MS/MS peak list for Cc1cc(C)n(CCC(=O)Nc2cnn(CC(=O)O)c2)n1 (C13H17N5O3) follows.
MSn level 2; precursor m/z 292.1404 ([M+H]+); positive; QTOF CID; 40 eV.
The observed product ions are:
(95.061 0.04) (C5H7N2+)
(96.056 0.04) (C4H6N3+)
(97.077 0.97) (C5H9N2+)
(109.076 0.06) (C6H9N2+)
(121.040 0.06) (C6H5N2O+)
(122.049 0.14)
(122.072 0.03) (C6H8N3+)
(140.046 0.05) (C5H6N3O2+)
(150.067 1.00) (C7H8N3O+)
(151.088 0.07) (C8H11N2O+)
(178.062 0.17) (C8H8N3O2+)
(196.073 0.08) (C8H10N3O3+)
Collision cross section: 170.6
